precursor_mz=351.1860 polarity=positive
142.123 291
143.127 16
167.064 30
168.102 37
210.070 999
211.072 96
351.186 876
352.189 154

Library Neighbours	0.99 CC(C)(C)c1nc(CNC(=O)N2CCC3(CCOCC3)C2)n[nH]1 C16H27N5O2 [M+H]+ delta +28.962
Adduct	[M+H]+
Formula	C17H26N4O2S
Smiles	O=C(NC1CCN(c2nccs2)CC1)N1CCC2(CCCOC2)C1
Instrument	Bruker timsTOF Pro 2
Collision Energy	20 eV
